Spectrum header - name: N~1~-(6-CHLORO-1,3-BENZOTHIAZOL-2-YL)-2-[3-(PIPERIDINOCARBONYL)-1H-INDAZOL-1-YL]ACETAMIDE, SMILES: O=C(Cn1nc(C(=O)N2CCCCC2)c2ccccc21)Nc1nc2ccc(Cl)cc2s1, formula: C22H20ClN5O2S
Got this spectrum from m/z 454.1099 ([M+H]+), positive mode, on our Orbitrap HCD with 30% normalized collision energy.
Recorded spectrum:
270.124 100 C15H16N3O2+
369.021 59 C17H10ClN4O2S+
185.035 33 C10H5N2O2+
242.129 31 C14H16N3O+
387.032 18
454.111 9 C22H21ClN5O2S+
203.045 6
131.061 6 C8H7N2+
184.994 6 C7H6ClN2S+
129.045 5 C8H5N2+
224.989 3 C9H6ClN2OS+
